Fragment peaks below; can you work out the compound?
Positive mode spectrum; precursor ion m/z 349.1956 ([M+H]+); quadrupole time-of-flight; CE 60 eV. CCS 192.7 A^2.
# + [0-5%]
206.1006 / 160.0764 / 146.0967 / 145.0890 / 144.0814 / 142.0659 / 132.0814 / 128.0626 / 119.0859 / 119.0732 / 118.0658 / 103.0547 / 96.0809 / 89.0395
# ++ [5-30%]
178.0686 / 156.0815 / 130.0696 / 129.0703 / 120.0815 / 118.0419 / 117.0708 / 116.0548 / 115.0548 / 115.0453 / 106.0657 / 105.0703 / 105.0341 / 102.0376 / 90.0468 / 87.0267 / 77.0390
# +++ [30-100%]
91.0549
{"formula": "C19H28N2O2S", "smiles": "O=C(c1ccc(CN2CCC(CO)CC2)cc1)N1CCCSCC1"}
